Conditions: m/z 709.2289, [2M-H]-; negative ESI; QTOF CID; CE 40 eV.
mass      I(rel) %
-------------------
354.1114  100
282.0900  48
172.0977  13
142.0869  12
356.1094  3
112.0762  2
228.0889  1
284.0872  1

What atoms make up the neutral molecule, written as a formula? C17H22ClNO5
SMILES: O=C(O)CCN(C(=O)COCc1ccccc1Cl)C1CCOCC1
